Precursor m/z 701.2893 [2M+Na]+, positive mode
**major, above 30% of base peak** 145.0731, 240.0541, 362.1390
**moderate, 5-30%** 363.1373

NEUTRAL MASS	339.1495
FORMULA	C18H18FN5O
SMILES	c1(Cn2nccc2NC(=O)NCCc2ccccn2)ccc(F)cc1
NAME	3-{1-[(4-fluorophenyl)methyl]-1H-pyrazol-5-yl}-1-[2-(pyridin-2-yl)ethyl]urea
INSTRUMENT	Bruker timsTOF Pro 2
COLLISION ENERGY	40 eV
CCS	254.7
